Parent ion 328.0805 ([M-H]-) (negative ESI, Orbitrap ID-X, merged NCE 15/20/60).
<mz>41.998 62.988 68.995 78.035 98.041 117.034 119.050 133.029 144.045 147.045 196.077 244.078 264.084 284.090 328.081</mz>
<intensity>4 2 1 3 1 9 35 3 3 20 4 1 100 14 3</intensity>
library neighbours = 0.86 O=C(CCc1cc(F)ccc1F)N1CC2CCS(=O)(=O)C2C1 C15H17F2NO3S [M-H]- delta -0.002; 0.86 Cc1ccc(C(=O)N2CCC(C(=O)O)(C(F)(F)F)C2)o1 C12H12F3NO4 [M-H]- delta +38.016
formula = C15H14F3NO4
fragments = 264.084 C14H12F2NO2-, 147.045 C9H7O2-, 119.050 C8H7O-
diagnostic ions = 41.998 = cyanate
groups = carboxylic acid, amide, benzene ring, pyrrolidine, trifluoromethyl
smiles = O=C(C1COc2ccccc21)N1CCC(C(=O)O)(C(F)(F)F)C1
name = 1-(2,3-dihydro-1-benzofuran-3-carbonyl)-3-(trifluoromethyl)pyrrolidine-3-carboxylic acid
